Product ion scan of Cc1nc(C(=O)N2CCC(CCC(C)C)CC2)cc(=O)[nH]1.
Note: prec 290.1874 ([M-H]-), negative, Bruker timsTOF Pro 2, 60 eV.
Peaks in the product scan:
mz;Abund;label
65.9997;47;
67.0066;181;C3HNO-
68.0148;188;C3H2NO-
108.0332;893;C5H4N2O-
109.0411;943;C5H5N2O-
122.0488;394;
123.0570;62;
135.0554;137;
164.0456;311;C7H6N3O2-
164.0820;51;C8H10N3O-
177.0531;198;C8H7N3O2-
178.0626;247;C8H8N3O2-
204.0764;64;C10H10N3O2-
218.0944;999;C11H12N3O2-
232.1108;192;C12H14N3O2-
246.1251;92;C13H16N3O2-
